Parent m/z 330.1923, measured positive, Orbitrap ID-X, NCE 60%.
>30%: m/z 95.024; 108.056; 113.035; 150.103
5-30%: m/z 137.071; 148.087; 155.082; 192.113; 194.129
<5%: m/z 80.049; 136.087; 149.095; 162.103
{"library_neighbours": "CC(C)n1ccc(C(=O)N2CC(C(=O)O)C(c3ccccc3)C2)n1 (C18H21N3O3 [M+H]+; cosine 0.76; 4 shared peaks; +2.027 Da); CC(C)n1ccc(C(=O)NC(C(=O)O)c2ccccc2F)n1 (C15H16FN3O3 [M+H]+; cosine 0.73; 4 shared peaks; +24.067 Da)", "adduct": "[M+H]+", "neutral_mass": "329.1852", "candidate_formulas": "C17H23N5O2 (-0.5 ppm), C12H26F3N5S (-3.3 ppm), C14H24FN5O3 (-3.9 ppm); 13 CHNOPSFCl formulas within 5 ppm", "formula": "C17H23N5O2", "precursor_ion": "C17H24N5O2+", "fragments": "194.129 C10H16N3O+, 192.113 C10H14N3O+, 150.103 C8H12N3+, 148.087 C8H10N3+, 137.071 C7H9N2O+, 108.056 C5H6N3+, 95.024 C4H3N2O+, 80.049 C5H6N+", "rdbe": "9", "smiles": "CC(C)n1ccc(C(=O)N(C)c2ccc(N3CCOCC3)nc2)n1"}
